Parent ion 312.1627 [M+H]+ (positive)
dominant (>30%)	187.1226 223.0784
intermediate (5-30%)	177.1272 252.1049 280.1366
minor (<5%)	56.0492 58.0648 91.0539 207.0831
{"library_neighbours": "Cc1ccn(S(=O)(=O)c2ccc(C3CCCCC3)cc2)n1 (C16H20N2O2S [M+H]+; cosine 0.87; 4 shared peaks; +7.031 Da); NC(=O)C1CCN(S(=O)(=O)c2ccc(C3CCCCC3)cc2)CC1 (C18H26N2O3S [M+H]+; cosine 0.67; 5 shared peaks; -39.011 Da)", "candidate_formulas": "C16H25NO3S (-0.3 ppm), C14H27F2NS2 (+0.4 ppm), C11H26ClN5OS (+2.5 ppm), C10H26N5O2PS (+3.0 ppm); 13 CHNOPSFCl formulas within 5 ppm", "formula": "C16H25NO3S", "precursor_ion": "C16H26NO3S+", "fragments": "280.1366 C15H22NO2S+; 252.1049 C13H18NO2S+; 223.0784 C12H15O2S+; 58.0648 C3H8N+", "neutral_losses": "CH4O (methanol) to 280.1366", "smiles": "COCCCNS(=O)(=O)c1ccc(C2CCCCC2)cc1", "name": "4-cyclohexyl-N-(3-methoxypropyl)benzenesulfonamide", "instrument": "Orbitrap ID-X", "collision_energy": "30% (normalized)"}
